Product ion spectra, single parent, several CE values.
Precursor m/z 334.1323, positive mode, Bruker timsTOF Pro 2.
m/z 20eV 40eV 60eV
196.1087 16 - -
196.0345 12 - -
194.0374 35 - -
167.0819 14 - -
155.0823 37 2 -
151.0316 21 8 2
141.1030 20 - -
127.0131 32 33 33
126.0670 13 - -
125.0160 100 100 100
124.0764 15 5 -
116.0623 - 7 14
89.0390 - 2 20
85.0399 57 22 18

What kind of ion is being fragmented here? [M+H]+
Peak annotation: 196.1087 C9H14N3O2+; 194.0374 C10H9ClNO+; 167.0819 C8H11N2O2+; 155.0823 C7H11N2O2+; 151.0316 C9H8Cl+; 141.1030 C7H13N2O+; 126.0670 C5H8N3O+; 125.0160 C7H6Cl+
What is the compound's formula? C17H20ClN3O2
Structure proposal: Cc1noc(C(C)C)c1NC(=O)N1CCC1c1ccc(Cl)cc1
